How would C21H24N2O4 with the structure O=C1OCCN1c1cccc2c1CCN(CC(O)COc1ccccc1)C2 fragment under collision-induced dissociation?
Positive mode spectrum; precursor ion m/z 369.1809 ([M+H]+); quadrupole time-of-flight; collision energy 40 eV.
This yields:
130.0664|212 [C9H8N+], 158.0974|344 [C11H12N+], 202.0874|576 [C12H12NO2+], 217.0978|198 [C12H13N2O2+], 231.1139|1000 [C13H15N2O2+], 257.1293|613 [C15H17N2O2+], 275.1397|237 [C15H19N2O3+], 369.1828|219 [C21H25N2O4+]
Collision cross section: 187.6
